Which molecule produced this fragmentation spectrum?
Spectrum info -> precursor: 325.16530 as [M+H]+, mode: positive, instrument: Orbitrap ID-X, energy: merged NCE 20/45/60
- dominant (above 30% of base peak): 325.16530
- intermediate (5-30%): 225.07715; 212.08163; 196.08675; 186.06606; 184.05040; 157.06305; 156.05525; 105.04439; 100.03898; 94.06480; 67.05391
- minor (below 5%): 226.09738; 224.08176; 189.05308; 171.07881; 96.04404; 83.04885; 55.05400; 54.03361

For [M+H]+ the neutral molecule weighs 325.16530 - 1.0073 = 324.1580.
How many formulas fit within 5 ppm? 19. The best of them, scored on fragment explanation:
C13H21ClN8 +0.8 ppm, 78%
C18H20N4O2 -1.9 ppm, 100%
C9H22FN8O2P -2.2 ppm, 87%
Highest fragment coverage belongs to C18H20N4O2, which deviates by -1.9 ppm and has RDBE 11.
Which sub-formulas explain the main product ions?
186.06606 C10H8N3O+, loss of C8H13NO
184.05040 C10H6N3O+, loss of C8H15NO
157.06305 C9H7N3+, loss of C9H14NO2
94.06480 C6H8N+, loss of C12H13N3O2
67.05391 C5H7+, loss of C13H14N4O2
All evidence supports C18H20N4O2 with the connectivity C1OCCC1CN(C(=O)c1cnc(-c2ccccn2)nc1)C1CC1.
